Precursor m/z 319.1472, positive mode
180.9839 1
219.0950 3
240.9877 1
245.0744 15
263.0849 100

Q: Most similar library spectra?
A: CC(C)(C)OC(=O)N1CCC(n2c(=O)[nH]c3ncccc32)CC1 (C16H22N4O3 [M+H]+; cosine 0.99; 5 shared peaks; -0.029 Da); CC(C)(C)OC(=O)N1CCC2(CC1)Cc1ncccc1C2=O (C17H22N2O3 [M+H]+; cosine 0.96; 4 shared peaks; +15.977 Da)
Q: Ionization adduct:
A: [M+H]+
Q: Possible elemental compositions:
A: C17H22N2O2S (-0.9 ppm), C17H19F5 (-2.4 ppm), C10H25ClFN4O2P (+3.6 ppm), C10H19FN8OS (+4.0 ppm), C18H23O3P (+4.5 ppm); 23 CHNOPSFCl formulas within 5 ppm
Q: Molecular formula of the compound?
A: C17H22N2O2S
Q: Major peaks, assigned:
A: 263.0849 C13H15N2O2S+, 245.0744 C13H13N2OS+, 219.0950 C12H15N2S+
Q: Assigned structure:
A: CC(C)(C)OC(=O)N1CCC(c2nc3ccccc3s2)CC1
Q: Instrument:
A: Orbitrap ID-X
Q: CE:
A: NCE 15
